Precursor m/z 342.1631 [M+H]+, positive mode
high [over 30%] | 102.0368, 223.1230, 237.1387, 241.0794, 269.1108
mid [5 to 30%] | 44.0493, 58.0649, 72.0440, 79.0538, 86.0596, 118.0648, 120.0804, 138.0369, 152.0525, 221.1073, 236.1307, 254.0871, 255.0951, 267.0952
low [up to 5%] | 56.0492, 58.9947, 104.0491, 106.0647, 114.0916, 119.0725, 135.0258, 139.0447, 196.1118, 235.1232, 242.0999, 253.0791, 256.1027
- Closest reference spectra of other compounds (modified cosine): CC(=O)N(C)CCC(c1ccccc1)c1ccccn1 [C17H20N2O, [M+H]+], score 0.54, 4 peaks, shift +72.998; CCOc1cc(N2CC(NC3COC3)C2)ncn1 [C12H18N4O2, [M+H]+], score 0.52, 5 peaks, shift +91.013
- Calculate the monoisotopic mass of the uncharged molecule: 341.1562
- What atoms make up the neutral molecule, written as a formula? C19H23N3OS
- What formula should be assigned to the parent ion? C19H24N3OS+
- Write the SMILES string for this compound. Cc1cccc(-c2nc3c(c(SCC(=O)N(C)C)n2)CCCC3)c1
- Instrument: Orbitrap ID-X
- Energy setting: 60% (normalized)
